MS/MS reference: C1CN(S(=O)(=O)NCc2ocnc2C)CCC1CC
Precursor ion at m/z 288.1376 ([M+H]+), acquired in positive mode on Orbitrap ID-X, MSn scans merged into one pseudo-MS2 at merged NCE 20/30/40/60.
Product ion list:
mz,intensity,formula
42.0338,9,C2H4N+
54.0338,20,C3H4N+
55.0542,8,C4H7+
56.0494,26,C3H6N+
83.0603,11,C4H7N2+
97.0521,22,C5H7NO+
111.0552,9,C5H7N2O+
114.1276,100,C7H16N+
175.0172,85,C5H7N2O3S+
288.1381,33,C12H22N3O3S+
